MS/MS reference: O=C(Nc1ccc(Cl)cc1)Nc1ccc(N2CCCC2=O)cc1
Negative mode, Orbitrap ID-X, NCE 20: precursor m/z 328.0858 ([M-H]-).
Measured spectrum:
(126.0117,100) C6H5ClN- | (175.0877,39) C10H11N2O- | (201.0671,7) C11H9N2O2-
